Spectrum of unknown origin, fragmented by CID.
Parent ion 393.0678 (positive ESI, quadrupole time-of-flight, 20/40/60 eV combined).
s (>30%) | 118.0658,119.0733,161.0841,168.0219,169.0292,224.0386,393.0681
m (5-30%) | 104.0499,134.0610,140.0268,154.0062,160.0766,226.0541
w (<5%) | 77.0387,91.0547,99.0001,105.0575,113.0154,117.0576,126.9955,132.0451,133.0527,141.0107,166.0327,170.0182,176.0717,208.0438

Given [M+H]+, one obtains M = 393.0678 - 1.0073 = 392.0605 Da.
We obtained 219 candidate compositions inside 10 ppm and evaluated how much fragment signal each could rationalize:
C11H8F4N8O4 +0.2 ppm, 100%
C21H10F2N2O4 -0.9 ppm, 100%
C18H17ClN2O4S +2.0 ppm, 100%
The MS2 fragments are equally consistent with C18H17ClN2O4S and with C11H8F4N8O4; C18H17ClN2O4S is the formula (+2.0 ppm, RDBE 11).
How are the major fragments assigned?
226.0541 C10H12NO3S+, loss of C8H6ClNO
224.0386 C10H10NO3S+, loss of C8H8ClNO
168.0219 C8H7ClNO+, loss of C10H11NO3S
160.0766 C10H10NO+, loss of C8H8ClNO3S
154.0062 C7H5ClNO+, loss of C11H13NO3S
140.0268 C7H7ClN+, loss of C11H11NO4S
134.0610 C8H8NO+, loss of C10H10ClNO3S
119.0733 C8H9N+, loss of C10H9ClNO4S
118.0658 C8H8N+, loss of C10H10ClNO4S
Verdict: CC(=O)N1CCc2cc(S(=O)(=O)N3CCOc4ccc(Cl)cc43)ccc21 (formula C18H17ClN2O4S).
